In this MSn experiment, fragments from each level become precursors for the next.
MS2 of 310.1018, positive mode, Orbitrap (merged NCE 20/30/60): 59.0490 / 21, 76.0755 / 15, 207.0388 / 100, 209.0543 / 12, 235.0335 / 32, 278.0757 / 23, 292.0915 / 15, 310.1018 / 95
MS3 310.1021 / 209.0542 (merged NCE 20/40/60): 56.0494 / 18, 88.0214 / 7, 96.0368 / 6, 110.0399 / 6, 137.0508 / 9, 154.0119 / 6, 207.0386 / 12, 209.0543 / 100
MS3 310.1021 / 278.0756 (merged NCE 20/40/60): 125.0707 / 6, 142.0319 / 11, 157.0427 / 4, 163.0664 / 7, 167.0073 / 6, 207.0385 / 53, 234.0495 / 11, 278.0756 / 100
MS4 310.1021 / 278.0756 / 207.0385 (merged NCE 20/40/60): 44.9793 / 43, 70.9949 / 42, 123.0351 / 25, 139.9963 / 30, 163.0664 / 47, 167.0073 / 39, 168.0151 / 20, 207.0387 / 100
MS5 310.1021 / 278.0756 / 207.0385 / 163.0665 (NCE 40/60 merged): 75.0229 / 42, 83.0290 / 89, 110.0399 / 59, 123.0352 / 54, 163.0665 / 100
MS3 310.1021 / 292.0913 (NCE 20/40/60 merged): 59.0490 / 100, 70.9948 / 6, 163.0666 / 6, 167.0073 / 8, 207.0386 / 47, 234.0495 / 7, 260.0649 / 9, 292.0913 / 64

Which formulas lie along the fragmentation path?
C14H17FN3O2S+, minus C4H7NO2 gives C10H10FN2S+
C14H17FN3O2S+, minus CH4O gives C13H13FN3OS+, minus C3H5NO gives C10H8FN2S+, minus CS gives C9H8FN2+
C14H17FN3O2S+, minus H2O gives C14H15FN3OS+
1. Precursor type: [M+H]+
2. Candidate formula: C14H16FN3O2S
3. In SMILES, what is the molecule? COCCNC(=O)Cc1csc(Nc2ccc(F)cc2)n1
